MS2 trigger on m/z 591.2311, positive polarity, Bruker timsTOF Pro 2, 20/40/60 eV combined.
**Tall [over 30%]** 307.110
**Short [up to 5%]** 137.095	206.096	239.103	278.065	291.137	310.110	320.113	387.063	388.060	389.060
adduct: [2M+Na]+
formula: C13H20N2O3S
smiles: c1nc(COC)c(C(=O)NC2CCCCC2OC)s1
